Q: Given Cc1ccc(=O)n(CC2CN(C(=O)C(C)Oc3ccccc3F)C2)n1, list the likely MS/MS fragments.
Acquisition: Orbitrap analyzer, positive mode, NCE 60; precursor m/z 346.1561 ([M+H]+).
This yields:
strong (>30%): 69.0569 70.0647 111.0550 121.0757 124.0754 125.0832 139.0551 149.0707 163.0865
medium (5-30%): 69.0331 123.0550 135.0914
